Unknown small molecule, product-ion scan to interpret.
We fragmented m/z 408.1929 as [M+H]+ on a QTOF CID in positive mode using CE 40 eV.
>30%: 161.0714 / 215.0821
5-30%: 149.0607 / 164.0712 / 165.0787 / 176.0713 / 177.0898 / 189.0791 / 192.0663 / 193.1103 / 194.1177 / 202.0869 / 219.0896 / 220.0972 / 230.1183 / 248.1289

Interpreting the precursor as [M+H]+ gives M = 408.1929 - 1.0073, i.e. 407.1856 Da.
107 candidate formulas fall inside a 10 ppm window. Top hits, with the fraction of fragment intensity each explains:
C20H26FN3O5 -0.1 ppm, 90%
C16H25N9O2S +1.1 ppm, 83%
C13H26FN9O3S -1.7 ppm, 85%
C14H27FN7O4P +2.5 ppm, 82%
C23H25N3O4 +2.7 ppm, 90%
Fragment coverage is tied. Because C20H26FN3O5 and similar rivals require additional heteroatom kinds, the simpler C23H25N3O4 is chosen (+2.7 ppm; RDBE 13).
Fragments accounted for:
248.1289 C14H18NO3+, loss of C9H8N2O
215.0821 C12H11N2O2+, loss of C11H15NO2
202.0869 C12H12NO2+, loss of C11H14N2O2
161.0714 C9H9N2O+, loss of C14H17NO3
149.0607 C9H9O2+, loss of C14H17N3O2
Explained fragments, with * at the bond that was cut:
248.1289 *CCC(=O)Nc1cc2c(cc1OCC)CC(C)O2
215.0821 *C(=O)CCn1cnc2c(C)cccc2c1=O
202.0869 *CCC(=O)Nc1cc2c(cc1*)CC(C)O2
161.0714 *n1cnc2c(C)cccc2c1=O
Match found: C23H25N3O4 / CCOc1cc2c(cc1NC(=O)CCn1cnc3c(C)cccc3c1=O)OC(C)C2
